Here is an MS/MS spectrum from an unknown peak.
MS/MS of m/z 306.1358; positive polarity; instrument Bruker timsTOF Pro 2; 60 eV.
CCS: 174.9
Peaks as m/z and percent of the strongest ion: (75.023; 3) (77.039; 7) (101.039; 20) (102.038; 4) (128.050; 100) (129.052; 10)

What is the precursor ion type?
[M+H]+
Neutral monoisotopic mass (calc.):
305.1277
What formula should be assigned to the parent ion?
C17H16N5O+
Write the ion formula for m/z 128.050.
C9H6N+
Neutral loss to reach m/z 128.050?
C8H10N4O
Key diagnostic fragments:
77.039 = phenyl
State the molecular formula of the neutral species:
C17H15N5O
Which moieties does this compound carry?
amide; nitrile; benzene ring; pyridine; pyrazole
Top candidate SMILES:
CC(C)n1cc(C#N)c(NC(=O)c2ccc3ccccc3n2)n1
